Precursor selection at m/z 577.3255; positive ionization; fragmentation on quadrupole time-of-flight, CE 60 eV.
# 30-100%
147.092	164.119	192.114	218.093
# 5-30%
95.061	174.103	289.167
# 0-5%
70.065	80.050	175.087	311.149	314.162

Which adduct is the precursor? [2M+H]+. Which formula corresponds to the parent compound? C15H20N4O2. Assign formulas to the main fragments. 289.167 C15H21N4O2+, 218.093 C11H12N3O2+, 192.114 C10H14N3O+, 174.103 C10H12N3+, 164.119 C9H14N3+, 147.092 C9H11N2+, 95.061 C5H7N2+. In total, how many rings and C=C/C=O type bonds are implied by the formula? 8. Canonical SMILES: C=CC(C)NC(=O)NC1CCCN(c2cccnc2)C1=O.
